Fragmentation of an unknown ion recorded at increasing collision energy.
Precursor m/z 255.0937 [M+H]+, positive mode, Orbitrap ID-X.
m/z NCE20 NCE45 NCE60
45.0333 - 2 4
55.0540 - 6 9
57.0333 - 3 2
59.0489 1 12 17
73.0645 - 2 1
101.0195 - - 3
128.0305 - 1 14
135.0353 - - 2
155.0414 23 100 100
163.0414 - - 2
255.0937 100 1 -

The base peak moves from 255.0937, C12H13F2N2O2+, at the lowest energy to 155.0414, C7H5F2N2+, at the highest.
- MS2 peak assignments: 155.0414 C7H5F2N2+; 59.0489 C3H7O+
- Which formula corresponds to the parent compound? C12H12F2N2O2
- Connectivity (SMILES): CC(C)C(C(=O)O)n1cnc2cc(F)c(F)cc21
